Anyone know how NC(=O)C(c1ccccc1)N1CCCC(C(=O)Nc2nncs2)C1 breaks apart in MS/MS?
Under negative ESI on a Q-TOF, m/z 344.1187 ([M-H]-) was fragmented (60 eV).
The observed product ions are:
95.025;100.0
99.996;4.7 <C2H2N3S->
118.065;2.1 <C8H8N->
150.067;90.4
152.082;57.4 <C7H10N3O->
164.082;16.8 <C8H10N3O->
172.077;19.7 <C11H10NO->
200.112;6.9
240.113;13.7 <C14H14N3O->
240.119;8.1
241.121;17.4
242.127;40.8
242.137;8.3
285.131;6.2
CCS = 179.7
